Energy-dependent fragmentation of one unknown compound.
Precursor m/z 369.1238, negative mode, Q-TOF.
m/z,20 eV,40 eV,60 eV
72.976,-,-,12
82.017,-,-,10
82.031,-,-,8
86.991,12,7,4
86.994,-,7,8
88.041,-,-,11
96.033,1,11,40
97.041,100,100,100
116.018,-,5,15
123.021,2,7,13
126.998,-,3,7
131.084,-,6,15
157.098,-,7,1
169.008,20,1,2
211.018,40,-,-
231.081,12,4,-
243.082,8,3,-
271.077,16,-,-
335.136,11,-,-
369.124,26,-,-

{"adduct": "[M-H]-", "fragments": "271.077 C11H15N2O4S-; 231.081 C9H15N2O3S-; 211.018 C8H7N2O3S-; 169.008 C6H5N2O2S-; 131.084 C5H11N2O2-; 123.021 C5H3N2O2-; 116.018 C4H6NOS-; 97.041 C4H5N2O-", "formula": "C15H22N4O5S", "smiles": "COCC(=O)N1CCN(C(=O)CSCC(=O)Nc2cc(C)on2)CC1"}
